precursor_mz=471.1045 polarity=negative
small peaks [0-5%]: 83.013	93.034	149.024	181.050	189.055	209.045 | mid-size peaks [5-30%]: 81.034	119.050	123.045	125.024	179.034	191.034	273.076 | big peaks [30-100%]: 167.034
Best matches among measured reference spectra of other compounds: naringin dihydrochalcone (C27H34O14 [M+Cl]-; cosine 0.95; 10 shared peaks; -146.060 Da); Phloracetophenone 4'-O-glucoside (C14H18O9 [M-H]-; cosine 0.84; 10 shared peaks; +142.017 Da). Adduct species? [M+Cl]-. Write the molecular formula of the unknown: C21H24O10. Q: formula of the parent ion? C21H24ClO10-. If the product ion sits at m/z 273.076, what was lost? C6H11ClO5. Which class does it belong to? Flavonoids / Flavonoid glycosides. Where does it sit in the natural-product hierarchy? Shikimates and Phenylpropanoids > Flavonoids > Chalcones. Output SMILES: O=C(CCc1ccc(O)cc1)c1c(O)cc(OC2OC(CO)C(O)C(O)C2O)cc1O. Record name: Trilobatin. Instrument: Orbitrap ID-X. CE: NCE 60%.
